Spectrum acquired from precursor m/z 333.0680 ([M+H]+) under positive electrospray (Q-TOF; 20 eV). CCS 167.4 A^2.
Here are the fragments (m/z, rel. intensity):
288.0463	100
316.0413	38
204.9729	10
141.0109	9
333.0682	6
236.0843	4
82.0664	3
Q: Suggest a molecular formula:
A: C13H17ClN2O4S
Q: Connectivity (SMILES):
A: COc1ccc(Cl)c(S(=O)(=O)N2CC(C)C(C(N)=O)C2)c1
Q: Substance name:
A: (3S,4S)-1-(2-chloro-5-methoxybenzenesulfonyl)-4-methylpyrrolidine-3-carboxamide
